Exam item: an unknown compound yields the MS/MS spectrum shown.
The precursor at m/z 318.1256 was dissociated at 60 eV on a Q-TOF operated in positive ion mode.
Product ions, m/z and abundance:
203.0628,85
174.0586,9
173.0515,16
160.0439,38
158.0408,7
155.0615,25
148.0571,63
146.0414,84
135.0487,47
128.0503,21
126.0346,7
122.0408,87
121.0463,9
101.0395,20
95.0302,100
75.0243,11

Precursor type [M+H]+; M(neutral) = 318.1256 - 1.0073 = 317.1183 Da.
Of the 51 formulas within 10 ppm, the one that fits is C16H16FN3O3 (+2.4 ppm, RDBE 10).
Going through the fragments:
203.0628 C11H8FN2O+, loss of C5H9NO2
173.0515 C10H6FN2+, loss of C6H11NO3
160.0439 C9H5FN2+, loss of C7H12NO3
146.0414 C9H5FN+, loss of C7H12N2O3
95.0302 C6H4F+, loss of C10H13N3O3
Substructure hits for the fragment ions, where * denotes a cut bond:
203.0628 *C(=O)c1nn(-c2ccc(F)cc2)cc1C
173.0515 *c1nn(-c2ccc(F)cc2)cc1C
160.0439 *c1cn(-c2ccc(F)cc2)nc1*
95.0302 *c1ccc(F)cc1
The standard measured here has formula C16H16FN3O3 and structure Cc1cn(-c2ccc(F)cc2)nc1C(=O)NC(C(=O)O)C1CC1.
